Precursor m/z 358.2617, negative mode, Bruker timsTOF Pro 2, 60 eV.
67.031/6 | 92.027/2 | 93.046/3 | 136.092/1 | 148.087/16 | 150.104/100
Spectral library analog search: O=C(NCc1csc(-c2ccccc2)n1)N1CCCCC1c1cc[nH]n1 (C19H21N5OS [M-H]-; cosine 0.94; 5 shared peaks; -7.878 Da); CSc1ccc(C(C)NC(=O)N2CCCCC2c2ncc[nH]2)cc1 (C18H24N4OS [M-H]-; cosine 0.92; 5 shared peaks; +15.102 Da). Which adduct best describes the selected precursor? [M-H]-. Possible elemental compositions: C20H33N5O (+1.3 ppm), C19H38ClN3O (-3.8 ppm), C15H33F4N5 (+4.9 ppm), C20H38FNOS (+8.8 ppm); 9 CHNOPSFCl formulas within 10 ppm. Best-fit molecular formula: C20H33N5O. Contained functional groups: tertiary amine, urea, piperidine, pyrrolidine, pyrazole. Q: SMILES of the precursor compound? O=C(NCC1CCCN1C1CCCCC1)N1CCCCC1c1cc[nH]n1. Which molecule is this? N-[(1-cyclohexylpyrrolidin-2-yl)methyl]-2-(1H-pyrazol-3-yl)piperidine-1-carboxamide.
